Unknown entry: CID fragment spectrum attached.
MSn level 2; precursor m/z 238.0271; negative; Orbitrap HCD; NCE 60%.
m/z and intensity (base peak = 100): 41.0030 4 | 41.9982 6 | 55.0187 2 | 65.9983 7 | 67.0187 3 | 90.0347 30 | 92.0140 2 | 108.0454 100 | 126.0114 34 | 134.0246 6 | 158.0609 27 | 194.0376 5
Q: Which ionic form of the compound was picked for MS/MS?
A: [M-H]-
Q: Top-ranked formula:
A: C11H10ClNO3
Q: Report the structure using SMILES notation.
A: O=C(O)c1ccc(NC(=O)C2CC2)cc1Cl
